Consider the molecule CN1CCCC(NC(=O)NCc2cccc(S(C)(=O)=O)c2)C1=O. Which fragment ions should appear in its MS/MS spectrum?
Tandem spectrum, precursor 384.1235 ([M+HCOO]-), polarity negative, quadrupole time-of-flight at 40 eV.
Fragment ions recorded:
strong (>30%): 153.067 155.018 182.028 184.043 210.023
medium (5-30%): 92.028 131.039 172.101 195.003 227.050 338.116
weak (<5%): 78.986
Ion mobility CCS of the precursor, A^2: 188.3
